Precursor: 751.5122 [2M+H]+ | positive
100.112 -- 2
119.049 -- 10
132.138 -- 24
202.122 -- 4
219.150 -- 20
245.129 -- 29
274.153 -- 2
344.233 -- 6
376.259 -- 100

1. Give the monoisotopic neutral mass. 375.2522
2. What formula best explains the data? C21H33N3O3
3. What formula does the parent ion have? C42H67N6O6+
4. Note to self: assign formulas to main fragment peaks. 376.259 C21H34N3O3+; 245.129 C14H17N2O2+; 219.150 C13H19N2O+; 132.138 C7H18NO+; 119.049 C8H7O+
5. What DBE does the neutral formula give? 7
6. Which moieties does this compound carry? amide; methoxy; urea; benzene ring; piperidine
7. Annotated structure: COC(CNC(=O)NC1CCN(C(=O)c2ccc(C)cc2)CC1)C(C)(C)C
8. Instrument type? Bruker timsTOF Pro 2
9. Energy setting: stepped 20/40/60 eV
10. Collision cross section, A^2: 288.5
